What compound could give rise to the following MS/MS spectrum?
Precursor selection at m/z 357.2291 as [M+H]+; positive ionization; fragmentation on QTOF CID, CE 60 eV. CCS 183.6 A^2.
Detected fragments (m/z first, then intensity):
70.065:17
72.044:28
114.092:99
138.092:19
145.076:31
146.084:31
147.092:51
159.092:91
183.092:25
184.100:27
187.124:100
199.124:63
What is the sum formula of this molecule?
C20H28N4O2
Translate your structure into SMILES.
CCNC(=O)CCCC(=O)N1CCCC(c2nc3ccc(C)cc3[nH]2)C1
